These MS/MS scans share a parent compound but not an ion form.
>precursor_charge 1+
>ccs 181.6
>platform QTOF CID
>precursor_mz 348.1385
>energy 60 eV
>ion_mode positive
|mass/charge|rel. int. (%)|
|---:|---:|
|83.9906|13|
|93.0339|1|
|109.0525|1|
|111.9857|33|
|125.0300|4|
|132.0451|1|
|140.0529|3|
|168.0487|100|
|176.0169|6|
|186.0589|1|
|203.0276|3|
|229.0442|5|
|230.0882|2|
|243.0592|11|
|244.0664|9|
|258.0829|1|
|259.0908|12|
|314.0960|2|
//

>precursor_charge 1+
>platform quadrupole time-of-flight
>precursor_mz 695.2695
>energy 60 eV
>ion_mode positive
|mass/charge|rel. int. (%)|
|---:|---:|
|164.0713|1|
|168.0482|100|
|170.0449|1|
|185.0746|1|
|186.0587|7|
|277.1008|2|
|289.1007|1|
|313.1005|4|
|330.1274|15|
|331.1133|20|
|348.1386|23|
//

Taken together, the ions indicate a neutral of 347.1312 from 348.1385 as [M+H]+; 347.1311 from 695.2695 as [2M+H]+.
Question: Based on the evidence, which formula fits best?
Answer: C17H21N3O3S
Question: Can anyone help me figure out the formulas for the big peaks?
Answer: from the [2M+H]+ precursor, 330.1274 C17H20N3O2S+; 313.1005 C17H17N2O2S+; 168.0482 C8H10NOS+
Question: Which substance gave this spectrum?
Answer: 2-tert-butyl-N-[4-(2-carbamoylethoxy)phenyl]-1,3-thiazole-4-carboxamide
Question: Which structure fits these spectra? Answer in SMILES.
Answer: CC(C)(C)c1nc(C(=O)Nc2ccc(OCCC(N)=O)cc2)cs1
